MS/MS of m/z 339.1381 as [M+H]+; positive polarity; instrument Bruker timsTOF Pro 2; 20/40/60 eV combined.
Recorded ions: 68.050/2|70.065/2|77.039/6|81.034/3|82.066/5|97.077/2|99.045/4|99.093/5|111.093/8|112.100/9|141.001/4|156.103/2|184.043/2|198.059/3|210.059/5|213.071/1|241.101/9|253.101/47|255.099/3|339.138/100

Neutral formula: C16H22N2O4S. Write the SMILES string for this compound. O=C(O)C1(CN2CCCN(S(=O)(=O)c3ccccc3)CC2)CC1.
